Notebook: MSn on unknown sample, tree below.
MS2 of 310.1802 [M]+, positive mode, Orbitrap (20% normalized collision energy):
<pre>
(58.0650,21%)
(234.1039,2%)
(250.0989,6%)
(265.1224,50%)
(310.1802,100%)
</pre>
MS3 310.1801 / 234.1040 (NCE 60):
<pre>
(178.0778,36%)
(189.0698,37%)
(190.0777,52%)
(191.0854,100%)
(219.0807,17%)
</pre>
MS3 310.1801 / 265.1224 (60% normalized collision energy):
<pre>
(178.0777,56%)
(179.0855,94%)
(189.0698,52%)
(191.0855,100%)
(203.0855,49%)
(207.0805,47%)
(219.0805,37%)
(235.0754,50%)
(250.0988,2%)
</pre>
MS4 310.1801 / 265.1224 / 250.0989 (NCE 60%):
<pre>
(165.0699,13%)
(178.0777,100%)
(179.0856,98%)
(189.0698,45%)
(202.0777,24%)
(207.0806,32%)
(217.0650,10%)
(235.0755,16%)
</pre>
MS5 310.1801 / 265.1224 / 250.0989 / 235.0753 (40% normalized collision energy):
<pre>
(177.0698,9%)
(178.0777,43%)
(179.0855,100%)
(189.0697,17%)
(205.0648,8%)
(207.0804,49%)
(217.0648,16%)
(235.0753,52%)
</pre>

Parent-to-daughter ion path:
C20H24NO2+, minus C3H10NO gives C17H14O+
C20H24NO2+, minus C2H7N gives C18H17O2+, minus CH3 gives C17H14O2+, minus CH3 gives C16H11O2+
Which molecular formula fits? C20H24NO2+. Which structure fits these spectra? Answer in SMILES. c1cccc2c1-c1c(OC)c(OC)cc3c1C(C2)[N+](C)(C)CC3. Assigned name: N-Methylnuciferine.
